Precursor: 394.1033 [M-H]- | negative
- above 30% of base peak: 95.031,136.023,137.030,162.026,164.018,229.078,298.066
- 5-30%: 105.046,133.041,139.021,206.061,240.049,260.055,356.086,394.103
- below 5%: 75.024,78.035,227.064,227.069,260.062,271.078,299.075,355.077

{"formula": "C21H18FN3O2S", "fragments": "298.066 C15H12N3O2S-; 164.018 C8H6NOS-; 162.026 C8H6N2S-; 137.030 C7H7NS-; 95.031 C6H4F-", "smiles": "O=C(Nc1sc2c(c1C(=O)NCc1cccnc1)CCC2)c1ccccc1F", "name": "2-(2-fluorobenzamido)-N-[(pyridin-3-yl)methyl]-4H,5H,6H-cyclopenta[b]thiophene-3-carboxamide", "instrument": "Bruker timsTOF Pro 2", "collision_energy": "40 eV", "ccs": "194.5"}
